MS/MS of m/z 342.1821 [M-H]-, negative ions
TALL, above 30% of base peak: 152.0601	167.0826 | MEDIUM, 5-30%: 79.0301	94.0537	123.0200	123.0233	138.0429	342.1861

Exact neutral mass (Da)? 343.1896
Which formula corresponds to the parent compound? C19H25N3O3
Structural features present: ester, urea, benzene ring
Structure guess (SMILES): CCOC(=O)c1cc(NC(=O)NC(C)CCc2ccccc2)cn1C
Which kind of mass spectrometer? Bruker timsTOF Pro 2
Collision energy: stepped 20/40/60 eV
Collision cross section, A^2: 196.7
